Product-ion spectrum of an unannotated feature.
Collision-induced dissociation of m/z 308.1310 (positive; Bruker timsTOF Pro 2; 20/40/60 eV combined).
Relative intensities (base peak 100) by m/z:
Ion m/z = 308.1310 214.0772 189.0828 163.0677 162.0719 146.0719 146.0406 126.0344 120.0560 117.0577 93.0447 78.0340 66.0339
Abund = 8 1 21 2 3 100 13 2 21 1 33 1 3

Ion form [M+H]+; neutral M computed as 308.1310 - 1.0073 = 307.1237.
With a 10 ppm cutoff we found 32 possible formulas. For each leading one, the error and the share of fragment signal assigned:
C17H14FN5 +1.3 ppm, 99%
C14H15F2N5O -2.4 ppm, 99%
C16H19ClFN3 -4.7 ppm, 99%
C12H17N7OS +7.1 ppm, 80%
C14H18FN5S -9.7 ppm, 99%
Result: C17H14FN5 (+1.3 ppm, RDBE 13). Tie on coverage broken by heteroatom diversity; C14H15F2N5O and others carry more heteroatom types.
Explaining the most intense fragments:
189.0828 C11H10FN2+, loss of C6H5N3
146.0719 C8H8N3+, loss of C9H7FN2
146.0406 C9H5FN+, loss of C8H10N4
120.0560 C6H6N3+, loss of C11H9FN2
Product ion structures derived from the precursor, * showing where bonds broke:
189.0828 *C(C)Nc1ccc2ccc(F)cc2n1
146.0719 *C(C)c1nnc2ccccn12
146.0406 *c1ccc2ccc(F)cc2n1
120.0560 *c1nnc2ccccn12
This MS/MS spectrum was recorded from CC(Nc1ccc2ccc(F)cc2n1)c1nnc2ccccn12, which has the formula C17H14FN5.
